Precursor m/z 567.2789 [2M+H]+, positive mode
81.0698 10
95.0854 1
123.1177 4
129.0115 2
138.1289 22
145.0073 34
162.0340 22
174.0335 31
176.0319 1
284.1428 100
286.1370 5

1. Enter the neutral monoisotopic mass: 283.1354
2. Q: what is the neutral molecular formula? C13H21N3O2S
3. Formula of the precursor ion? C26H43N6O4S2+
4. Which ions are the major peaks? 284.1428 C13H22N3O2S+; 145.0073 C4H5N2O2S+; 138.1289 C9H16N+
5. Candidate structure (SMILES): Cn1cnc(S(=O)(=O)N2CCC3(CCCCC3)C2)c1
6. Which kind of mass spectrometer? Bruker timsTOF Pro 2
7. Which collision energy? 60 eV
8. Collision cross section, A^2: 235.4
